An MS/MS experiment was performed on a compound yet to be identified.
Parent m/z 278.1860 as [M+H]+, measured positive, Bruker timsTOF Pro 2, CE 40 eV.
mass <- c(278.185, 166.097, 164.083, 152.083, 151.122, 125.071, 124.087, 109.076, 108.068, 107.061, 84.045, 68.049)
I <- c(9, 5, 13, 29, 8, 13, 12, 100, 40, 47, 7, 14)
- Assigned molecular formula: C15H23N3O2
- Canonical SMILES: Cc1cc(C(=O)NCC2CCOC2C(C)C)nc(C)n1
